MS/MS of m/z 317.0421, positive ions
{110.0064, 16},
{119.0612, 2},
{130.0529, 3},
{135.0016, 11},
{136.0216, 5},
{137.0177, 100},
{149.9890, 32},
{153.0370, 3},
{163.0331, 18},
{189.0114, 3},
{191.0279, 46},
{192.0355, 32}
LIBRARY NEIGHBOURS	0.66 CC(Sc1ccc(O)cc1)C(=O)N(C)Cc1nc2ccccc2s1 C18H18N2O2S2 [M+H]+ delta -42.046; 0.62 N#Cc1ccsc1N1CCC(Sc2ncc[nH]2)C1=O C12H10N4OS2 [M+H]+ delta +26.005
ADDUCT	[M+H]+
CANDIDATE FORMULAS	C15H9F5S (+1.0 ppm), C8H10ClN8O2P (-1.5 ppm), C15H12N2O2S2 (+2.5 ppm), C14H17ClO2S2 (-3.2 ppm), C11H8F3N4O2P (+3.6 ppm); 91 CHNOPSFCl formulas within 10 ppm
FORMULA	C15H12N2O2S2
PRECURSOR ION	C15H13N2O2S2+
FRAGMENTS	192.0355 C9H8N2OS+, 191.0279 C9H7N2OS+, 163.0331 C8H7N2S+, 149.9890 C6H2N2OS+, 137.0177 C6H5N2S+
GROUPS	lactam, phenol, nitrile, thioether, benzene ring, thiophene
SMILES	N#Cc1ccsc1N1CCC(Sc2ccccc2O)C1=O
INSTRUMENT	Bruker timsTOF Pro 2
COLLISION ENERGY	40 eV
CCS	167.9
